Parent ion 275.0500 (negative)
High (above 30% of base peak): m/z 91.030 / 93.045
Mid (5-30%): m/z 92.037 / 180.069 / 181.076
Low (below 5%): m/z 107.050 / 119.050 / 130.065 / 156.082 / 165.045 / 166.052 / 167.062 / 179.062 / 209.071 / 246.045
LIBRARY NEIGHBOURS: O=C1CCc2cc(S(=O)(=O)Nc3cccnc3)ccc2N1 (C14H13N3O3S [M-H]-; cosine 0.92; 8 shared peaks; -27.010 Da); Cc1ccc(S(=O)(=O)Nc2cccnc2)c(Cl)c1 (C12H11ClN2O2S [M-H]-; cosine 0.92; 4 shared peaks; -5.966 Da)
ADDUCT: [M-H]-
NEUTRAL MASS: 276.0569
CANDIDATE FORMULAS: C13H12N2O3S (+1.5 ppm), C8H7F3N6O2 (-3.6 ppm), C14H5FN6 (+4.7 ppm), C13H9FN2O4 (+9.6 ppm); 48 CHNOPSFCl formulas within 10 ppm
FORMULA: C13H12N2O3S
SMILES: c1ccc(NS(=O)(=O)c2ccc3c(c2)COC3)cn1
INSTRUMENT: Bruker timsTOF Pro 2
COLLISION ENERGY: 60 eV
CCS: 161.9
